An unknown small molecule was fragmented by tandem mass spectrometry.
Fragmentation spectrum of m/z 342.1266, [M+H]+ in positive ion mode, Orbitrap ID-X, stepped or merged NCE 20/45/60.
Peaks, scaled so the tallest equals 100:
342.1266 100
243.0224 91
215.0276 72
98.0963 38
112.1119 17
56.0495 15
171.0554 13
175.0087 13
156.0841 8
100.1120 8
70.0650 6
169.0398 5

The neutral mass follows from [M+H]+ as 342.1266 - 1.0073 = 341.1193 Da.
Elemental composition C18H19N3O2S (-1.4 ppm, RDBE 11), picked from 33 formulas within 5 ppm.
Assign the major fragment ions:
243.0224 C12H7N2O2S+, loss of C6H13N
215.0276 C11H7N2OS+, loss of C7H13NO
112.1119 C7H14N+, loss of C11H6N2O2S
98.0963 C6H12N+, loss of C12H8N2O2S
56.0495 C3H6N+, loss of C15H14N2O2S
The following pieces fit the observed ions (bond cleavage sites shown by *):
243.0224 *C(=O)CSc1ncnc2c1oc1ccccc12
215.0276 *CSc1ncnc2c1oc1ccccc12
98.0963 *N1CCC(C)CC1
Annotation: CC1CCN(C(=O)CSc2ncnc3c2oc2ccccc23)CC1, C18H19N3O2S
